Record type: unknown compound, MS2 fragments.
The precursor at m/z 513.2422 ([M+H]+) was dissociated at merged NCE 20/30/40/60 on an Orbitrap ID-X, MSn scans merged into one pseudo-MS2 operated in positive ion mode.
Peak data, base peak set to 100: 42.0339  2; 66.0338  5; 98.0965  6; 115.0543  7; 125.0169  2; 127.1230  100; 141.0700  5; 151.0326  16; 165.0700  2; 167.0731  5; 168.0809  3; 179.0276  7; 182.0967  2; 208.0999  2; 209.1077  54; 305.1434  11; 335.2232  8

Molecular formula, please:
C29H32N6OS
functional_groups:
amide; tertiary amine; benzene ring; piperidine; imidazole; thiazole; pyrimidine
Output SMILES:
Cc1cc(-c2ccc3c(c2)CCC3N2CC3(CCN(C(=O)Cc4cn5cc(C)sc5n4)CC3)C2)ncn1
